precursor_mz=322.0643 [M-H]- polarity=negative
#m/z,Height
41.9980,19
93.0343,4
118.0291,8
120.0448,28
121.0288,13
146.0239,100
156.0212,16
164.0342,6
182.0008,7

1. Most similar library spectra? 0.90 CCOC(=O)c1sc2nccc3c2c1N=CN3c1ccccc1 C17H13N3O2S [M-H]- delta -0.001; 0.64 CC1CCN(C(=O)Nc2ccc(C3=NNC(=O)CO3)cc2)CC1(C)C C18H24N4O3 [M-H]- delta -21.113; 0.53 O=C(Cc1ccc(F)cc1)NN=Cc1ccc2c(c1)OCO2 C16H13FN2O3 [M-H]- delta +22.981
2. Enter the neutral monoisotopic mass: 323.0724
3. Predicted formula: C16H15ClFNO3
4. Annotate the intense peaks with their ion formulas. 182.0008 C8H5ClNO2-, 164.0342 C8H6NO3-, 156.0212 C7H7ClNO-, 146.0239 C8H4NO2-, 120.0448 C7H6NO-, 118.0291 C7H4NO-, 93.0343 C6H5O-, 41.9980 CNO-
5. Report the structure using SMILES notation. O=C(NCc1ccc(Cl)c(O)c1)OCCc1ccc(F)cc1
6. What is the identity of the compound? 4-FLUOROPHENETHYL 4-CHLORO-3-HYDROXYBENZYLCARBAMATE
7. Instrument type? Orbitrap ID-X
8. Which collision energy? 60% (normalized)
